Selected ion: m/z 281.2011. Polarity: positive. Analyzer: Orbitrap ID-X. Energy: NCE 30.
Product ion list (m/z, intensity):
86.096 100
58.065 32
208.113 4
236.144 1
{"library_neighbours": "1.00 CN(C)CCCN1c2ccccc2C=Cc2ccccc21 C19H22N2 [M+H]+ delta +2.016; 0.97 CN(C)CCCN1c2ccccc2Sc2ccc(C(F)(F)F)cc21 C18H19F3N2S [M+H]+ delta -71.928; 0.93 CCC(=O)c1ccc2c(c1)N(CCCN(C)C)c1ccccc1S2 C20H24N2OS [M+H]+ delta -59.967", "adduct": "[M+H]+", "candidate_formulas": "C19H24N2 (-0.4 ppm), C9H22F2N8 (+1.0 ppm), C11H28N4O2S (+1.9 ppm), C16H25FN2O (-4.5 ppm)", "formula": "C19H24N2", "smiles": "CN(C)CCCN1c2ccccc2CCc2ccccc21", "name": "imipramine"}
